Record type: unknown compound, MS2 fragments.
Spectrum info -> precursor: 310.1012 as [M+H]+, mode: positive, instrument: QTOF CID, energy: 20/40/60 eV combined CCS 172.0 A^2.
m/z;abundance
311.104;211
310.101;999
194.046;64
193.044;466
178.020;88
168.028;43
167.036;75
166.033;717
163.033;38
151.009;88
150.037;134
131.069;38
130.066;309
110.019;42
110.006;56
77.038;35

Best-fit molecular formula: C17H15N3OS
Proposed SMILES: CCc1cc2c(=O)[nH]c(Cc3c[nH]c4ccccc34)nc2s1
